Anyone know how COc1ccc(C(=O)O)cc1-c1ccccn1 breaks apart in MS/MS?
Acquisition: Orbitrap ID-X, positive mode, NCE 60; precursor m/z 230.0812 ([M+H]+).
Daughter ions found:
117.0575 18
130.0654 8
142.0655 11 C10H8N+
143.0733 20 C10H9N+
159.0682 2
168.0449 4 C11H6NO+
169.0527 7 C11H7NO+
170.0605 30 C11H8NO+
171.0683 9 C11H9NO+
187.0633 9 C11H9NO2+
198.0555 21 C12H8NO2+
214.0503 100 C12H8NO3+
215.0583 17 C12H9NO3+
